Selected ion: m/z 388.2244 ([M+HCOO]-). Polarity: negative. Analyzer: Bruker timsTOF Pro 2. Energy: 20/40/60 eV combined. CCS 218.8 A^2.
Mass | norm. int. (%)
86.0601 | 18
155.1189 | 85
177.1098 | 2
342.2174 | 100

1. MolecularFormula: C20H29N3O2
2. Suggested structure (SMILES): CC(C)C(=O)N1CCN(C(=O)NC2CC(C)(c3ccccc3)C2)CC1
